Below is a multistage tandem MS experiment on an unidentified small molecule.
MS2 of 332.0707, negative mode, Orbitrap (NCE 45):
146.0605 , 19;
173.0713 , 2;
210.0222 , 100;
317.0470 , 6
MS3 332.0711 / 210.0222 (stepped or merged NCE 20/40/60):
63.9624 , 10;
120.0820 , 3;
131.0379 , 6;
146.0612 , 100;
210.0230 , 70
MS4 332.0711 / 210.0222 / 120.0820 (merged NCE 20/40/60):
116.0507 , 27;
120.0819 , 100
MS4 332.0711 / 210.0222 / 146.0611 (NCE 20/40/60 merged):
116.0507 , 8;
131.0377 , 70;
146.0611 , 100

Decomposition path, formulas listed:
C15H14N3O4S-, minus C6H6N2O gives C9H8NO3S-, minus O2S gives C9H8NO-
{"adduct": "[M-H]-", "formula": "C15H15N3O4S", "smiles": "COc1ccc(NS(=O)(=O)c2ccc3c(c2)CC(=O)N3C)cn1"}
